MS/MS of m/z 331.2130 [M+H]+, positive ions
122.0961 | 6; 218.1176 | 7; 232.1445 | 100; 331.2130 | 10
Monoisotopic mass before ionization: 330.2056
Formula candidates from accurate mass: C18H26N4O2 (+0.4 ppm), C13H29F3N4S (-2.4 ppm), C15H27FN4O3 (-3.0 ppm); 12 CHNOPSFCl formulas within 5 ppm
Formula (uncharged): C18H26N4O2
What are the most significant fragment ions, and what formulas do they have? 232.1445 C13H18N3O+, 122.0961 C8H12N+
Functional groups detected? amide; tertiary amine; pyrrolidine
Elucidated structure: O=C(CN1CC2CCCC2(c2nnc(C3CC3)o2)C1)NCC1CC1
MS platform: Orbitrap ID-X
Energy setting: NCE 30
